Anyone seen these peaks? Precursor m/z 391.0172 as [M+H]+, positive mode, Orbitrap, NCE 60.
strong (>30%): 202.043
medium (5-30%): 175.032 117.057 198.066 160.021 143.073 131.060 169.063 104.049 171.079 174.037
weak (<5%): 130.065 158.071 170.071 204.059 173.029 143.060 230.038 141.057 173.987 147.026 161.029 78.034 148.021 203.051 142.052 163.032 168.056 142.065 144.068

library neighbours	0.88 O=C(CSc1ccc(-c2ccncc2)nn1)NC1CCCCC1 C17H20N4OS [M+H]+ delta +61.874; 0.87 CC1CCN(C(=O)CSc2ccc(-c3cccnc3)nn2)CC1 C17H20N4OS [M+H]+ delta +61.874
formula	C17H12Cl2N4OS
fragments	204.059 C10H10N3S+; 202.043 C10H8N3S+; 158.071 C9H8N3+
smiles	c1cc(Cl)cc(NC(=O)CSc2ccc(-c3cccnc3)nn2)c1Cl
